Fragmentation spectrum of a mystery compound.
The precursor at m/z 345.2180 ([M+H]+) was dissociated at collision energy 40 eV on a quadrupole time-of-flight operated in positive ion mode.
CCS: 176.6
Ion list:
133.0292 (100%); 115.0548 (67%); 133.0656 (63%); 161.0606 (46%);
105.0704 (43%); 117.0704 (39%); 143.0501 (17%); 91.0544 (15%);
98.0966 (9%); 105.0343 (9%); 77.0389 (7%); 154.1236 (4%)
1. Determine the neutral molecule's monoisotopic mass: 344.2100
2. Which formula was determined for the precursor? C20H29N2O3+
3. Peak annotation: 133.0656 C9H9O+; 133.0292 C8H5O2+; 115.0548 C9H7+
4. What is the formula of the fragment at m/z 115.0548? C9H7+
5. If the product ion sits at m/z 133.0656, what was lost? C11H20N2O2
6. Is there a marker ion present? 105.0343 = benzoyl; 77.0389 = phenyl
7. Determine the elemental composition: C20H28N2O3
8. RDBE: 8
9. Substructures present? amide, tertiary amine, benzene ring, piperidine, morpholine
10. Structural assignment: CC1CN(C2CCN(C(=O)c3ccccc3OC3CC3)CC2)CCO1
11. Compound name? 4-[1-(2-cyclopropoxybenzoyl)piperidin-4-yl]-2-methylmorpholine
